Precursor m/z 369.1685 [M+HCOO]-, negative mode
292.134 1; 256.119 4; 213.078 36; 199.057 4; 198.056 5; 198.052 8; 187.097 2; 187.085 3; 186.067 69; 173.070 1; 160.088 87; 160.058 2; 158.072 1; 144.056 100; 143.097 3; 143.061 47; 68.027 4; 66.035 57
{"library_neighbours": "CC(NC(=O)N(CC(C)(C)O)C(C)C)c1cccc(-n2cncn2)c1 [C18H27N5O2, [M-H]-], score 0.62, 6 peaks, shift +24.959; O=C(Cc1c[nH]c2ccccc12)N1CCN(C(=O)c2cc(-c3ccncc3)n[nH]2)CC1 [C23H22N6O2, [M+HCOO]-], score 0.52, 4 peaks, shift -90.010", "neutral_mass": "324.1699", "formula": "C17H20N6O", "fragments": "186.067 C10H8N3O-; 160.088 C9H10N3-; 144.056 C8H6N3-; 143.061 C9H7N2-; 66.035 C4H4N-", "smiles": "CC(NC(=O)NCCn1cccc1)c1cccc(-n2cncn2)c1", "instrument": "Bruker timsTOF Pro 2", "collision_energy": "40 eV", "ccs": "192.5"}
